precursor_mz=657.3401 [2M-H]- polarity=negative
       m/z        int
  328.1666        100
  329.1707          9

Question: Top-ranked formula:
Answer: C18H23N3O3
Question: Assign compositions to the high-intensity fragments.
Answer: 328.1666 C18H22N3O3-
Question: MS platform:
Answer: Bruker timsTOF Pro 2
Question: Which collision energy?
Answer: 20 eV
Question: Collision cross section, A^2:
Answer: 271.8
